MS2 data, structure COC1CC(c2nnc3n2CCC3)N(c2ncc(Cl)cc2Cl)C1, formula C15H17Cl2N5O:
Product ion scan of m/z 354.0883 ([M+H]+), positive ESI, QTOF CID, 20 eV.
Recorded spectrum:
abundant: 110.072 [C5H8N3+] 245.025 [C10H11Cl2N2O+] 354.089 [C15H18Cl2N5O+]
less abundant: 212.998 [C9H7Cl2N2+]
CCS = 178.9
